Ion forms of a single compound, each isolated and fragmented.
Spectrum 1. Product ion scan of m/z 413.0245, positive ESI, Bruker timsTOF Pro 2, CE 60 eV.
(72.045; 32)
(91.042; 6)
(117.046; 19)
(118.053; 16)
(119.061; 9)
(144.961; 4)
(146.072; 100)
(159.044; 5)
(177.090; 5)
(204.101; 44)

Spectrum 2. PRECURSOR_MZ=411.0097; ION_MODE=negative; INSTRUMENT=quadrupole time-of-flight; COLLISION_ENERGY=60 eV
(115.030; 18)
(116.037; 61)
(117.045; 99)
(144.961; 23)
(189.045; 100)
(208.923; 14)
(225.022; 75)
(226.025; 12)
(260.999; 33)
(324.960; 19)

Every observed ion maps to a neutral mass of 412.0172 from 413.0245 as [M+H]+, 412.0170 from 411.0097 as [M-H]-.
{"formula": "C16H14Cl2N4O3S", "fragments": "from the [M-H]- precursor, 208.923 C6H3Cl2O2S-, 144.961 C6H3Cl2-, 117.045 C7H5N2-, 115.030 C7H3N2-", "smiles": "CN(C)c1nnc(-c2ccc(NS(=O)(=O)c3ccc(Cl)cc3Cl)cc2)o1", "name": "2,4-dichloro-N-{4-[5-(dimethylamino)-1,3,4-oxadiazol-2-yl]phenyl}benzene-1-sulfonamide"}
